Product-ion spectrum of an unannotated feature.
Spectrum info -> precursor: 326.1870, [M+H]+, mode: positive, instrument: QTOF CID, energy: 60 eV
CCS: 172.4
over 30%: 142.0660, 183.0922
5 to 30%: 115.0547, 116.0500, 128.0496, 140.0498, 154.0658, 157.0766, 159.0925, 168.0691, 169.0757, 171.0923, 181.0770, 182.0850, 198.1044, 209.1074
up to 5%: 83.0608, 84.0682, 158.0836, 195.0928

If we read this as [M+H]+, the neutral should be 326.1870 - 1.0073 = 325.1797 Da.
Formula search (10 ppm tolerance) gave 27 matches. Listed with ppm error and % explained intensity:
C10H25FN7O2P +1.8 ppm, 70%
C19H23N3O2 +2.1 ppm, 100%
C9H21F2N9O2 +3.4 ppm, 81%
C11H27N5O4S +4.1 ppm, 61%
Fragment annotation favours C19H23N3O2, with a +2.1 ppm error and RDBE of 10.
Identify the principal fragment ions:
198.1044 C12H12N3+, loss of C7H12O2
183.0922 C12H11N2+, loss of C7H13NO2
182.0850 C12H10N2+, loss of C7H14NO2
171.0923 C11H11N2+, loss of C8H13NO2
142.0660 C10H8N+, loss of C9H16N2O2
Substructure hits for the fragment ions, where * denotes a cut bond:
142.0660 *Cc1cc2ccccc2nc1*
Compound: O=C(C1CCC1)N1CCN(c2nc3ccccc3cc2CO)CC1; Formula: C19H23N3O2
